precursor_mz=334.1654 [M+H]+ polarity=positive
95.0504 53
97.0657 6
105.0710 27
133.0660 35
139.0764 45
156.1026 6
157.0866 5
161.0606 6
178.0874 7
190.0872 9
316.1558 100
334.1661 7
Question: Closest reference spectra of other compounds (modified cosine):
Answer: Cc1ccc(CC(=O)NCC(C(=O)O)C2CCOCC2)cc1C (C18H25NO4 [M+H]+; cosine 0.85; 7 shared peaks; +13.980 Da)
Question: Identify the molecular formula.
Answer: C18H23NO5
Question: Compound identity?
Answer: 3-[(3,4-dihydro-2H-1-benzopyran-3-yl)formamido]-2-(oxan-4-yl)propanoic acid
Question: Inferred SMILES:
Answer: O=C(NCC(C(=O)O)C1CCOCC1)C1COc2ccccc2C1
Question: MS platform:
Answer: Bruker timsTOF Pro 2
Question: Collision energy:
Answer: stepped 20/40/60 eV
Question: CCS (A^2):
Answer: 173.9
